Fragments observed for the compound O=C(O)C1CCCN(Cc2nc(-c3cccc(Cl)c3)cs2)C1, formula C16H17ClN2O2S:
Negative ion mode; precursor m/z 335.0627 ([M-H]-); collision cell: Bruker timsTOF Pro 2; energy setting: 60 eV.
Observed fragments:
+, ≤ 5 %: 191.9659, 81.9775 | ++, 5–30 %: 158.0076, 130.9963 | +++, > 30 %: 166.9734, 193.9839
CCS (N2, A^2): 192.0
